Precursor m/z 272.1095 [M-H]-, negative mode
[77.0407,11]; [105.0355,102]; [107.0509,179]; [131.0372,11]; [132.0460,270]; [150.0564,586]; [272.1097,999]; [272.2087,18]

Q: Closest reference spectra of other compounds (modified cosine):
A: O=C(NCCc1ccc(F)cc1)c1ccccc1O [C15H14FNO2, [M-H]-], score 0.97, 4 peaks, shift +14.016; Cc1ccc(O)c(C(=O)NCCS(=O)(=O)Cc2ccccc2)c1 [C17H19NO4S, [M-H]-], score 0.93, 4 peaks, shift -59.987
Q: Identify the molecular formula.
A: C16H16FNO2
Q: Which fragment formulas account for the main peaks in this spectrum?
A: 150.0564 C8H8NO2-; 132.0460 C8H6NO-
Q: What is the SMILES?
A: c1cc(CCNC(=O)c2cc(C)ccc2O)ccc1F
Q: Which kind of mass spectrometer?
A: Bruker timsTOF Pro 2
Q: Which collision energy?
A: stepped 20/40/60 eV
Q: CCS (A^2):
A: 167.1
